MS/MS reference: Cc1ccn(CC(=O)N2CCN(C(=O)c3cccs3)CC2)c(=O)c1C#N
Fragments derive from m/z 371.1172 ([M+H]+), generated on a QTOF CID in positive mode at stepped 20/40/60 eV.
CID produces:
92.0503: 4 <C6H6N+>; 110.9907: 30 <C5H3OS+>; 117.0456: 12 <C7H5N2+>; 119.0612: 26 <C7H7N2+>; 147.0563: 66 <C8H7N2O+>; 175.0511: 100 <C9H7N2O2+>; 197.0751: 11 <C9H13N2OS+>; 371.1179: 5 <C18H19N4O3S+>
